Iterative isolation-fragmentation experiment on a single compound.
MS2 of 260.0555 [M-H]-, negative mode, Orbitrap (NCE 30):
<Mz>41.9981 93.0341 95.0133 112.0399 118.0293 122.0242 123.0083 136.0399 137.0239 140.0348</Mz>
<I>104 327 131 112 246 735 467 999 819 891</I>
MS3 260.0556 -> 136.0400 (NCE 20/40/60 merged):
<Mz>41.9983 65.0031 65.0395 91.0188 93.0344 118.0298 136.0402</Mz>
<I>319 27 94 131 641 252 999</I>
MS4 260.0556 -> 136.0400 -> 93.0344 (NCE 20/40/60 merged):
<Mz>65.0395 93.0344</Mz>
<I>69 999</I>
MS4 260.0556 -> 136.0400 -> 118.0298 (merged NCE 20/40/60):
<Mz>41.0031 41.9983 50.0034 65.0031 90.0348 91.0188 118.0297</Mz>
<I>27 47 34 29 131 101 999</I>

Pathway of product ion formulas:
C13H10NO5- -(C6H4O3)-> C7H6NO2- -(CHNO)-> C6H5O-
C13H10NO5- -(C6H4O3)-> C7H6NO2- -(H2O)-> C7H4NO-
Which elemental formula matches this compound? C13H11NO5
What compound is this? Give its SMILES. O=C(NC1=CC(=O)C2OC2C1O)c1ccccc1O
Chemical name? (+)-DHMEQ
